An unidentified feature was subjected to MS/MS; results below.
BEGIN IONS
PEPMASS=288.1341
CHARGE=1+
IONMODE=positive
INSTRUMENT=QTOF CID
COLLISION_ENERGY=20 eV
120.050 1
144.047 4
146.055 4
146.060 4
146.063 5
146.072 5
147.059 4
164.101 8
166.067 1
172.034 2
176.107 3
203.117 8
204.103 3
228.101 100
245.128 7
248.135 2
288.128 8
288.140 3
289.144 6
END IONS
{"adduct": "[M+H]+", "formula": "C15H17N3O3", "smiles": "CC1CC1C(=O)Nc1ccc(C2CC(=O)NC(=O)N2)cc1"}
